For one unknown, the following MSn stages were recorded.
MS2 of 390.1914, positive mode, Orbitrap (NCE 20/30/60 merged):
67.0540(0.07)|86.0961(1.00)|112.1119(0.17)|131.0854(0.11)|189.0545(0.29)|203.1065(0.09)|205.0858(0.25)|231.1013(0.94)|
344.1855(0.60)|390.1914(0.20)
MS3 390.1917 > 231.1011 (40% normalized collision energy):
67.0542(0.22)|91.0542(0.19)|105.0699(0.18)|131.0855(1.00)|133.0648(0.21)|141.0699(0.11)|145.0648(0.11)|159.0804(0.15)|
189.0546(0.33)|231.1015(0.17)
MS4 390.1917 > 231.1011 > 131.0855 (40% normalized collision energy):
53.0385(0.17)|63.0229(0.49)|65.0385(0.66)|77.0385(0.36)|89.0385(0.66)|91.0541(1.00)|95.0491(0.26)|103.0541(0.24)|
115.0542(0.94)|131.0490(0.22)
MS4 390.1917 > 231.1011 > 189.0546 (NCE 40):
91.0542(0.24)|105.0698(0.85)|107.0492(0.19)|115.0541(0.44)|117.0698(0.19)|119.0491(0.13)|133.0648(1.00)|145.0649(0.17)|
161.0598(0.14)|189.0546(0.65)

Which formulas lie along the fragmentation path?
C21H28NO6+ -(C7H13NO3)-> C14H15O3+ -(C4H4O3)-> C10H11+
C21H28NO6+ -(C7H13NO3)-> C14H15O3+ -(C3H6)-> C11H9O3+
Which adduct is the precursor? [M+H]+
Assigned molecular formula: C21H27NO6
Chemical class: Carboxylic acids and derivatives
Suggested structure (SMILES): CCCc1cc(=O)oc2cc(OC(C)C(=O)NC(CC(C)C)C(=O)O)ccc12
